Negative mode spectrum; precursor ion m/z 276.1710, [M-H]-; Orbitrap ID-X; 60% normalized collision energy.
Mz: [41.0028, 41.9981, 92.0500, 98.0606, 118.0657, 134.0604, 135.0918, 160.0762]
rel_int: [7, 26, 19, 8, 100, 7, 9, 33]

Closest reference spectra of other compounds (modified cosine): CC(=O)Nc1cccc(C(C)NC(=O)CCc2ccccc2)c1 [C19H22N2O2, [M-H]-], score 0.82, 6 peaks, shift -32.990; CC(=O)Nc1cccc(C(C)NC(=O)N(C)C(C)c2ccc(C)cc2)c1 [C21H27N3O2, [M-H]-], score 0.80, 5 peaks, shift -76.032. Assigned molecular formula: C15H23N3O2. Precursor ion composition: C15H22N3O2-. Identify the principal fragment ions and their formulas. 160.0762 C10H10NO-; 118.0657 C8H8N-; 41.9981 CNO-. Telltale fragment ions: 41.9981 = cyanate. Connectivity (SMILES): CNCCCC(=O)NC(C)c1cccc(NC(C)=O)c1.
